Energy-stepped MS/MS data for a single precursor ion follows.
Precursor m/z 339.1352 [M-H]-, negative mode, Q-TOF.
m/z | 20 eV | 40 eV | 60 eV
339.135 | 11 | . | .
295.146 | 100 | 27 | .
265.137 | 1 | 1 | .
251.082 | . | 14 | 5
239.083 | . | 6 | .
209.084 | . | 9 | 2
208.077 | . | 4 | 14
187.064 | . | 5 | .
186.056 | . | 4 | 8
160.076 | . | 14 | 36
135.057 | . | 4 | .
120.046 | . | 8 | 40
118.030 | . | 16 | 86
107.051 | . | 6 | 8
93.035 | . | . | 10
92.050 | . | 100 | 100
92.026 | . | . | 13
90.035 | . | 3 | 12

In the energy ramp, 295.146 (C18H19N2O2-) starts as the base peak and 92.050 (C6H6N-) ends as it.
1. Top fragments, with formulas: 295.146 C18H19N2O2-, 251.082 C15H11N2O2-, 160.076 C10H10NO-, 120.046 C7H6NO-, 118.030 C7H4NO-, 92.050 C6H6N-, 92.026 C6H4O-, 90.035 C6H4N-
2. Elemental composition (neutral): C19H20N2O4
3. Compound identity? 6-{[cyclopropyl(4-methoxyphenyl)methyl]carbamoyl}-2-methylpyridine-3-carboxylic acid
4. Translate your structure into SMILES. c1cc(OC)ccc1C(NC(=O)c1ccc(C(=O)O)c(C)n1)C1CC1
